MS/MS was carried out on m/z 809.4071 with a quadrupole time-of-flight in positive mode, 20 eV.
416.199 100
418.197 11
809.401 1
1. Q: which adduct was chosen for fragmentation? [2M+Na]+
2. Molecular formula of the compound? C20H31N3O3S
3. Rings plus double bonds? 7
